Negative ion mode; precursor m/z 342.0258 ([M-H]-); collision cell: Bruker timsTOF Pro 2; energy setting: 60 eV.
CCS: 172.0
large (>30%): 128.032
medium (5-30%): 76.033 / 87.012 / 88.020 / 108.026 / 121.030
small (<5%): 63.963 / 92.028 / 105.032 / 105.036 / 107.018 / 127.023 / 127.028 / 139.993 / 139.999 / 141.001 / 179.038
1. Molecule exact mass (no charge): 343.0326
2. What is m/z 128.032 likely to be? C6H4F2N-
3. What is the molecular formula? C14H11F2NO5S
4. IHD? 9
5. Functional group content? carboxylic acid; methoxy; aniline nitrogen; sulfonamide; benzene ring; aryl fluoride
6. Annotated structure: c1cc(OC)c(C(=O)O)cc1S(=O)(=O)Nc1ccc(F)c(F)c1
